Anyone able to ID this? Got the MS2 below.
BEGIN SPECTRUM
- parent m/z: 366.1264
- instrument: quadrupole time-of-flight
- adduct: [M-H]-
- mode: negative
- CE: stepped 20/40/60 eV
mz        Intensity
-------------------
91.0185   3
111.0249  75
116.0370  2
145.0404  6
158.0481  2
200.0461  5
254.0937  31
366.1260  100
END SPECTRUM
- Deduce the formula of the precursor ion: C20H17FN3O3-
- Assign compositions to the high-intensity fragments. 254.0937 C14H12N3O2-; 200.0461 C10H6N3O2-; 145.0404 C8H5N2O-; 111.0249 C6H4FO-; 91.0185 C6H3O-
- Neutral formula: C20H18FN3O3
- Degree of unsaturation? 13
- Groups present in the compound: amide, benzene ring, piperidine, aryl fluoride
- Proposed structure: O=C(c1n[nH]c2ccccc2c1=O)N1CCC(Oc2ccc(F)cc2)CC1
